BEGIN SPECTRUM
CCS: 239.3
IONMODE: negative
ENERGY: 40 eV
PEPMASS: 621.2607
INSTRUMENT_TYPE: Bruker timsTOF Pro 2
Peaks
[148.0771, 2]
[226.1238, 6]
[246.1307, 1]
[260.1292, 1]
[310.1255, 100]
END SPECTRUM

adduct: [2M-H]-
neutral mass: 311.1333
formula: C16H19F2NO3
smiles: CC1(C)C(CNC(=O)CCc2ccc(C(=O)O)cc2)C1(F)F
